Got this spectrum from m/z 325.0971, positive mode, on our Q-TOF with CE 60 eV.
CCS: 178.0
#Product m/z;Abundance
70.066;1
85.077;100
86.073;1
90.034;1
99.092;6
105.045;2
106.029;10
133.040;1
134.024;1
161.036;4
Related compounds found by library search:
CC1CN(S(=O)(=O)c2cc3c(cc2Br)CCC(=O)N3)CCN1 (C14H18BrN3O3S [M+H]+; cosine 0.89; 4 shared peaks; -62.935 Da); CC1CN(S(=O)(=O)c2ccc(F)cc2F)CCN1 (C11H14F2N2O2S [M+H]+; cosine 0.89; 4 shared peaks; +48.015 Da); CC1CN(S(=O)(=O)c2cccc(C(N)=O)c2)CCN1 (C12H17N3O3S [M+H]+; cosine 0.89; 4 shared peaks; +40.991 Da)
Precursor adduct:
[M+H]+
Formulas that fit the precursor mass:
C8H19F2N2O7P (+0.1 ppm), C13H16N4O4S (+1.8 ppm), C8H11F3N8O3 (-2.5 ppm), C15H17ClN2O4 (+6.6 ppm); 72 CHNOPSFCl formulas within 10 ppm
Which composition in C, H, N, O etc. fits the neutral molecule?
C13H16N4O4S
Precursor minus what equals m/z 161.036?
C5H12N2O2S
Structure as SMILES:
CC1CN(S(=O)(=O)c2ccc3[nH]c(=O)[nH]c(=O)c3c2)CCN1
